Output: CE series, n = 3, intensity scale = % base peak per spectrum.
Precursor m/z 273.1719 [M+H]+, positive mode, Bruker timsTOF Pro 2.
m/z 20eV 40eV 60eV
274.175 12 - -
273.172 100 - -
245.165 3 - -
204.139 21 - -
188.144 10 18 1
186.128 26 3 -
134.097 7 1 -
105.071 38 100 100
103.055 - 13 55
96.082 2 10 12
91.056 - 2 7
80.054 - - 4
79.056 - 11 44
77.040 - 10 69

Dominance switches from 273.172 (C15H21N4O+) to 105.071 (C8H9+) across the collision energy range.
FRAGMENTS: 204.139 C13H18NO+, 188.144 C13H18N+, 186.128 C13H16N+, 105.071 C8H9+, 103.055 C8H7+, 96.082 C6H10N+, 79.056 C6H7+, 77.040 C6H5+
FORMULA: C15H20N4O
SMILES: n1nccn1CC1(O)CCN(CCc2ccccc2)C1
